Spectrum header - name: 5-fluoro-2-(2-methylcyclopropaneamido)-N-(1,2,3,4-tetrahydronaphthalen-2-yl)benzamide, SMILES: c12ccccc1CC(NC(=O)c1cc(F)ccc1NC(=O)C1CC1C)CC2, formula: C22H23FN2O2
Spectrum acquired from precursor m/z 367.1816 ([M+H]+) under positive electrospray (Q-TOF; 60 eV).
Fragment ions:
83.049/47.3 (C5H7O+) | 91.054/44.0 (C7H7+) | 110.040/19.1 (C6H5FN+) | 131.086/100.0 (C10H11+) | 138.035/27.5 (C7H5FNO+) | 164.014/17.8 (C8H3FNO2+) | 180.046/13.3 (C9H7FNO2+) | 192.046/13.1 (C10H7FNO2+)
Ion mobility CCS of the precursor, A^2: 191.4
